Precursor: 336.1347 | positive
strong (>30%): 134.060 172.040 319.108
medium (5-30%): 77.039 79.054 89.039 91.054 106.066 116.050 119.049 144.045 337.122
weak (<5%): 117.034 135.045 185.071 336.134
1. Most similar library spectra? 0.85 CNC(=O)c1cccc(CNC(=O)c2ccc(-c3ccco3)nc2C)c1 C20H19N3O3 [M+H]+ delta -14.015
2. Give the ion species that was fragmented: [M+H]+
3. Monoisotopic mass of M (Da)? 335.1270
4. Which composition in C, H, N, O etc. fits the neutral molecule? C19H17N3O3
5. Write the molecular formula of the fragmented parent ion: C19H18N3O3+
6. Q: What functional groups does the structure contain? amide, benzene ring
7. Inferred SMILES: CN(Cc1cccc(C(N)=O)c1)C(=O)c1ccc(-c2cnco2)cc1
8. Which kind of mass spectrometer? Bruker timsTOF Pro 2
9. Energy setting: stepped 20/40/60 eV
10. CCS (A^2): 184.0
